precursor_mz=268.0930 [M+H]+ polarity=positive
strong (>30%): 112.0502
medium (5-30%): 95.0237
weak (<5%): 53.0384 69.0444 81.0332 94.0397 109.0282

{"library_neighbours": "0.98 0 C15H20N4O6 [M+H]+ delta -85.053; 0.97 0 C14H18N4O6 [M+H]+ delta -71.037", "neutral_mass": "267.0855", "candidate_formulas": "C11H13N3O5 (+0.8 ppm), C17H11F2N (-0.9 ppm), C12H17N3S2 (-2.5 ppm); 10 CHNOPSFCl formulas within 5 ppm", "formula": "C11H13N3O5", "fragments": "112.0502 C4H6N3O+; 95.0237 C4H3N2O+; 69.0444 C3H5N2+", "class": "Nucleosides, nucleotides, and analogues > Pyrimidine nucleosides", "groups": "alcohol; pyrimidine; alkyne", "name": "ethynylcytidine", "smiles": "C#CC1(O)C(CO)OC(n2ccc(N)nc2=O)C1O", "instrument": "Orbitrap ID-X", "collision_energy": "60% (normalized)"}
